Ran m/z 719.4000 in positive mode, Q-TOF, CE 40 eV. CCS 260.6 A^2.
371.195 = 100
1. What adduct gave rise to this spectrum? [2M+Na]+
2. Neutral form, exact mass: 348.2049
3. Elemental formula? C19H28N2O4
4. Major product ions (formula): 371.195 C19H28N2NaO4+
